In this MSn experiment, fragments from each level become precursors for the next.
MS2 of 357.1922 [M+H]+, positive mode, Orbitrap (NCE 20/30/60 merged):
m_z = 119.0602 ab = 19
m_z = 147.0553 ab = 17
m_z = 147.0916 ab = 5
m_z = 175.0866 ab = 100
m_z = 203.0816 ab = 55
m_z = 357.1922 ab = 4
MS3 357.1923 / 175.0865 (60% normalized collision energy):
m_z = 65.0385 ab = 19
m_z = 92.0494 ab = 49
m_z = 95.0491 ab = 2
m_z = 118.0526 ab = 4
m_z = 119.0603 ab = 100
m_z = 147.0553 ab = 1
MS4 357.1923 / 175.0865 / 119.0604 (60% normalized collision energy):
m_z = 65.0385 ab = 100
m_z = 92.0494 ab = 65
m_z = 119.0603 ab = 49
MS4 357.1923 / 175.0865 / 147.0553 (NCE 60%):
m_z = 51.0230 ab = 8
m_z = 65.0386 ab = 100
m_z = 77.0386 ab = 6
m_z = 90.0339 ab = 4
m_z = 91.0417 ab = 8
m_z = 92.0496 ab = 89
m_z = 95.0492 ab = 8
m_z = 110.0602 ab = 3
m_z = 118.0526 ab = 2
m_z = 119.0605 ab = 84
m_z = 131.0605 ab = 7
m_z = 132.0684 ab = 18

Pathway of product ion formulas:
C19H25N4O3+, minus C9H14N2O2 gives C10H11N2O+, minus C3H4O gives C7H7N2+
C19H25N4O3+, minus C9H14N2O2 gives C10H11N2O+, minus C2H4 gives C8H7N2O+
{"formula": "C19H24N4O3", "smiles": "CCn1c(=O)n(CC(=O)N2CCCC3C(=O)N(C)CC32)c2ccccc21"}
